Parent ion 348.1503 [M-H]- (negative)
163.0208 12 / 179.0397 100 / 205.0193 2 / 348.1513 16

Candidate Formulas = C17H29Cl2NO2 (+0.1 ppm), C16H23N5O2S (+0.9 ppm), C17H24N3O3P (+5.9 ppm), C14H22F3N5S (+7.9 ppm); 51 CHNOPSFCl formulas within 10 ppm
Formula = C16H23N5O2S
Smiles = O=C(NCc1nc(-c2cccs2)n[nH]1)NC(CO)C1CCCCC1
Name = 1-(1-cyclohexyl-2-hydroxyethyl)-3-{[3-(thiophen-2-yl)-1H-1,2,4-triazol-5-yl]methyl}urea
Instrument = Bruker timsTOF Pro 2
Collision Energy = stepped 20/40/60 eV
Ccs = 186.1
